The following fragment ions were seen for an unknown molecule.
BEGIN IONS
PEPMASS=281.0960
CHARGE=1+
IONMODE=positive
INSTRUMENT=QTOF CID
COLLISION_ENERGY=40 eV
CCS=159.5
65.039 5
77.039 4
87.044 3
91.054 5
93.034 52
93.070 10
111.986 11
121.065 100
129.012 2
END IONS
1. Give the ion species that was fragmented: [M+H]+
2. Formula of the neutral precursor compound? C13H16N2O3S
3. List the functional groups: ester; amide; methoxy; thiazole
4. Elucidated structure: COC(=O)C1C2CCC(C2)C1NC(=O)c1cscn1
